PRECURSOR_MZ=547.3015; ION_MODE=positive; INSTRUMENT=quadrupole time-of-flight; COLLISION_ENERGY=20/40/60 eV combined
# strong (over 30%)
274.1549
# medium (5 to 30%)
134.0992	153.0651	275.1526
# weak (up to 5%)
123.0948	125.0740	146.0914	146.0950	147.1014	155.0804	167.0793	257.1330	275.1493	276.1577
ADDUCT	[2M+H]+
FORMULA	C15H19N3O2
FRAGMENTS	274.1549 C15H20N3O2+; 153.0651 C7H9N2O2+
RDBE	8
SMILES	CN1CCN(C(=O)C2CCC(=O)N2)Cc2ccccc21
NAME	5-(1-methyl-2,3,4,5-tetrahydro-1H-1,4-benzodiazepine-4-carbonyl)pyrrolidin-2-one
